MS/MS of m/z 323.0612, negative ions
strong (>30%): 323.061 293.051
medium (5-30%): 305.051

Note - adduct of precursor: [M-H]-. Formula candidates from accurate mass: C10H18Cl2N6S (-1.8 ppm), C15H14ClFN2O3 (+2.4 ppm), C9H14F5N2O3P (+7.0 ppm); 93 CHNOPSFCl formulas within 10 ppm. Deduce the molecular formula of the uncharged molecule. C15H14ClFN2O3. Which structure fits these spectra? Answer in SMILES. Cc1cc(=O)c(C(=O)NC(CO)c2ccc(Cl)c(F)c2)c[nH]1. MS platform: Bruker timsTOF Pro 2. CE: 20 eV. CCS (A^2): 173.5.
